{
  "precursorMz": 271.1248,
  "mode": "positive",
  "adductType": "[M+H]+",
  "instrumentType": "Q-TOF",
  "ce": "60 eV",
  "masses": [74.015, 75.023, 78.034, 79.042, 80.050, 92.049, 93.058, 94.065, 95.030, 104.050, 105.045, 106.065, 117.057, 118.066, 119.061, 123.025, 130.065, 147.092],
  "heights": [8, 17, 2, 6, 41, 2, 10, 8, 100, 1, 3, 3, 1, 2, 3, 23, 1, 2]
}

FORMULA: C16H15FN2O
SMILES: O=C(c1cccc(F)c1)N1CCCC1c1ccncc1
